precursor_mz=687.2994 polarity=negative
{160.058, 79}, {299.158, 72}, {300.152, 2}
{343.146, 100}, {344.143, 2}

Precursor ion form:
[2M-H]-
What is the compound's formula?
C19H21FN2O3
MS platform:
Bruker timsTOF Pro 2
Which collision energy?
60 eV
Collision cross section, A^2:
246.3
